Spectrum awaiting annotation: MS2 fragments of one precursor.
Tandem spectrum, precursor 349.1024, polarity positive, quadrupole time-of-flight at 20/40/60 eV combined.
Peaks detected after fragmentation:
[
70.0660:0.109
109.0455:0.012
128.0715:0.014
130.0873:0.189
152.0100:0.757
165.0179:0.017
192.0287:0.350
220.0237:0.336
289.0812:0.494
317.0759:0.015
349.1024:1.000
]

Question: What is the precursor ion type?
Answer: [M+H]+
Question: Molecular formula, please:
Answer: C17H17FN2O3S
Question: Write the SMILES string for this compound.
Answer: C1CCN(C(=O)Cc2nc(-c3ccc(F)cc3)cs2)C1C(=O)OC
